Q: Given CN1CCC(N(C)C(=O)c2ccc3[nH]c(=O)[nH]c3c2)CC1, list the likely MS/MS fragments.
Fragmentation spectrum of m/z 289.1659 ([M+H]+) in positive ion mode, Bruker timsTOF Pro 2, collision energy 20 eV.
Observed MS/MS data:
289.1663 = 100 <C15H21N4O2+>
161.0347 = 61 <C8H5N2O2+>
129.1388 = 17 <C7H17N2+>
98.0967 = 73 <C6H12N+>
CCS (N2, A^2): 172.9
